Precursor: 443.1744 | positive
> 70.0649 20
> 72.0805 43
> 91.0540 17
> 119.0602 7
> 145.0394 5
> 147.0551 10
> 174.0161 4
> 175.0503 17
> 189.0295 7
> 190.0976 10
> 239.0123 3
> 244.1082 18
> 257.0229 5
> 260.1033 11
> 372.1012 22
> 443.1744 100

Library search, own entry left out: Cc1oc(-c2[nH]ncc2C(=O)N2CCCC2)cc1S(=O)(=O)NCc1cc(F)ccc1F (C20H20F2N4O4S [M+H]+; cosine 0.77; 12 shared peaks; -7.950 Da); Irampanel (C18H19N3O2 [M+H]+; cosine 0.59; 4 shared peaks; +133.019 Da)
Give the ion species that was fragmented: [M+H]+
What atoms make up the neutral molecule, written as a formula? C22H26N4O4S
Which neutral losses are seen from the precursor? C4H9N (pyrrolidine) to 372.1012
Key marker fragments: 91.0540 = benzyl/tropylium; 70.0649 = pyrrolinium (proline/pyrrolidine immonium)
Contained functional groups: amide; sulfonamide; benzene ring; pyrrolidine; furan; pyrazole
What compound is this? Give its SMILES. Cc1oc(-c2[nH]ncc2C(=O)N2CCCC2)cc1S(=O)(=O)NCCCc1ccccc1
Which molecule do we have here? 2-METHYL-N-(3-PHENYLPROPYL)-5-[4-(PYRROLIDINE-1-CARBONYL)-1H-PYRAZOL-5-YL]FURAN-3-SULFONAMIDE
Instrument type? Orbitrap ID-X
Collision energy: merged NCE 20/45/60
